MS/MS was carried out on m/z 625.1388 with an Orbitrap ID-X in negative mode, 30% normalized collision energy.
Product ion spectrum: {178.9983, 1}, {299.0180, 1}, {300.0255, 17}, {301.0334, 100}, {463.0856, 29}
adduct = [M-H]-
formula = C27H30O17
groups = phenol, alcohol, glycoside, benzene ring
name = Quercetin 3,4'-diglucoside
smiles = O=c1c(OC2OC(CO)C(O)C(O)C2O)c(-c2ccc(OC3OC(CO)C(O)C(O)C3O)c(O)c2)oc2cc(O)cc(O)c12
